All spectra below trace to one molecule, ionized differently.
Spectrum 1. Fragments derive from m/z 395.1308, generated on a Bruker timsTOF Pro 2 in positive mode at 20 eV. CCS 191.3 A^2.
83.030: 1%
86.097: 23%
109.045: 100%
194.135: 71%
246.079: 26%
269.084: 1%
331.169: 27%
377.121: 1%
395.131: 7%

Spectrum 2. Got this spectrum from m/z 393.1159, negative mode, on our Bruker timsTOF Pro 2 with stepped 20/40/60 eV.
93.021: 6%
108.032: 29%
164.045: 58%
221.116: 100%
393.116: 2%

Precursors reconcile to 394.1235 from 395.1308 as [M+H]+, 394.1232 from 393.1159 as [M-H]-.
1. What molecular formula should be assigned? C16H19FN6O3S
2. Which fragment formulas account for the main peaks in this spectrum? from the [M-H]- precursor, 221.116 C9H13N6O-, 108.032 C3H2N5-
3. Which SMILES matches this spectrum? CC(C)(C)C(NS(=O)(=O)Cc1ccc(F)cc1)c1nc(-c2nnc[nH]2)no1
4. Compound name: N-{2,2-dimethyl-1-[3-(4H-1,2,4-triazol-3-yl)-1,2,4-oxadiazol-5-yl]propyl}-1-(4-fluorophenyl)methanesulfonamide
